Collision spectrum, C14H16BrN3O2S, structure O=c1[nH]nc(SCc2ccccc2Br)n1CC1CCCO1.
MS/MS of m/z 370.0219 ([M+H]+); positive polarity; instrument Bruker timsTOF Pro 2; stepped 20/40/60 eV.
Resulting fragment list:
> 89.0395(5) = C7H5+
> 90.0474(9) = C7H6+
> 168.9652(100) = C7H6Br+
> 285.9648(9) = C9H9BrN3OS+
> 370.0228(53) = C14H17BrN3O2S+
Ion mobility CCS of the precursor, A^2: 169.1
